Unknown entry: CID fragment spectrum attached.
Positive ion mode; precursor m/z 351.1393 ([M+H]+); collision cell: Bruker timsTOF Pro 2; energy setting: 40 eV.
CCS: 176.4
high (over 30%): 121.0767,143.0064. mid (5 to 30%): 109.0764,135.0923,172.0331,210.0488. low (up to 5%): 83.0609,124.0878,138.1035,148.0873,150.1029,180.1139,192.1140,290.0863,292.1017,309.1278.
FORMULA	C17H20ClFN4O
SMILES	CC(=O)NC1CN(Cc2cc(F)ccc2Cl)CC1c1nccn1C
